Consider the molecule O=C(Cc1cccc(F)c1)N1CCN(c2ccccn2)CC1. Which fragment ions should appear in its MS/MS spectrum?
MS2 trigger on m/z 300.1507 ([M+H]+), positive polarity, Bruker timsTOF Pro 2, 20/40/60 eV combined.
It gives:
S (> 30 %) at m/z 300.1515,121.0767,164.1190,109.0451.
M (5–30 %) at m/z 78.0345,180.0828,83.0296.
W (≤ 5 %) at m/z 147.0922,95.0612,119.0611,94.0656.
Collision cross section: 160.5
